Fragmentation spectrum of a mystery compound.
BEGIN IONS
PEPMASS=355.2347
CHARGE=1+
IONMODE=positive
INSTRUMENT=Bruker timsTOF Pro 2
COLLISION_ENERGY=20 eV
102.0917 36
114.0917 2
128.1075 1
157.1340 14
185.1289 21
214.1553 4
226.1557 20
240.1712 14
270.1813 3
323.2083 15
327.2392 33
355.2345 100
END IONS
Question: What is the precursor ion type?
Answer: [M+H]+
Question: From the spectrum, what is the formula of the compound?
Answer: C17H30N4O4
Question: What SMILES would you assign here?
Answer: COCCN1CCCN(CC(=O)N2CCCC(NC(C)=O)C2)CC1=O
